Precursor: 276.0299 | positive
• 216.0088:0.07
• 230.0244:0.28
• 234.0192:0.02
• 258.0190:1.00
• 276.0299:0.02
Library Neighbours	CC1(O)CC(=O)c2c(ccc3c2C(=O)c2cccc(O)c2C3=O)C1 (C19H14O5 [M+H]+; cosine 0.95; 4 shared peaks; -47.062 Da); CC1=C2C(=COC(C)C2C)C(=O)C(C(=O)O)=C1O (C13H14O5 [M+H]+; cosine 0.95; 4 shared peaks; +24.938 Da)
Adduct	[M+H]+
Neutral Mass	275.0228
Formula	C11H8F3NO2S
Precursor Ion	C11H9F3NO2S+
Fragments	258.0190 C11H7F3NOS+; 230.0244 C10H7F3NS+; 216.0088 C9H5F3NS+
Smiles	O=C(O)CCc1nc2cc(C(F)(F)F)ccc2s1
Instrument	Orbitrap ID-X
Collision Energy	NCE 30
